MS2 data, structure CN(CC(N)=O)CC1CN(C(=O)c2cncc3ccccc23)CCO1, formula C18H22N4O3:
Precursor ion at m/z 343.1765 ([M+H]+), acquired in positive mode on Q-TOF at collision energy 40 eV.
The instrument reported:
# Abundant [>30%]
128.050 [C9H6N+]	156.045 [C10H6NO+]
# Less abundant [5-30%]
127.087 [C6H11N2O+]
# Low abundance [<5%]
70.066 [C4H8N+]	84.081 [C5H10N+]	101.039
